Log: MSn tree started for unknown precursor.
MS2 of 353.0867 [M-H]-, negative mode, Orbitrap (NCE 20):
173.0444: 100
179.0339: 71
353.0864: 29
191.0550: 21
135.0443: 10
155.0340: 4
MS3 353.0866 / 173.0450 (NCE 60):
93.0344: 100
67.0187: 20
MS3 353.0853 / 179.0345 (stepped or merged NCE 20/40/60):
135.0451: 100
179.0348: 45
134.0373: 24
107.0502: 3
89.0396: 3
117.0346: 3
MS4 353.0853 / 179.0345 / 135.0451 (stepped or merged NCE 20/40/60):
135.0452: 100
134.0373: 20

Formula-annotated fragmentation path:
C16H17O9-, minus C9H8O4 gives C7H9O5-
C16H17O9-, minus C7H10O5 gives C9H7O4-, minus CO2 gives C8H7O2-
Formula	C16H18O9
Smiles	O=C(C=Cc1ccc(O)c(O)c1)OC1C(O)CC(O)(C(=O)O)CC1O
Name	Cryptochlorogenic acid
